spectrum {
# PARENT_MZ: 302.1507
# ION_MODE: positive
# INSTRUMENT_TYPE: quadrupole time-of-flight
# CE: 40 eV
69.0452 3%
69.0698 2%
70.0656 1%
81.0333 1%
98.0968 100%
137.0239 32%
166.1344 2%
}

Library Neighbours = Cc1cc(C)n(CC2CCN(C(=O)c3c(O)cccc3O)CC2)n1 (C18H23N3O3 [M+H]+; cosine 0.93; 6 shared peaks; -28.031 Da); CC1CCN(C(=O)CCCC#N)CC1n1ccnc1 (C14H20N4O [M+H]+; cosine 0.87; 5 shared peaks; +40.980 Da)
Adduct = [M+H]+
Neutral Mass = 301.1426
Formula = C16H19N3O3
Fragments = 137.0239 C7H5O3+, 98.0968 C6H12N+
Smiles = CC1CCN(C(=O)c2ccc(O)cc2O)CC1n1ccnc1
